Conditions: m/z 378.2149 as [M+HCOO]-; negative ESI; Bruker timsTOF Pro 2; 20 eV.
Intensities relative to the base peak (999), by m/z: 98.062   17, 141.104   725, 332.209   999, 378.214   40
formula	C17H27N5O2
smiles	CNC(=O)C1(C)CCN(C(=O)NCc2c(C3CCC3)cnn2C)C1
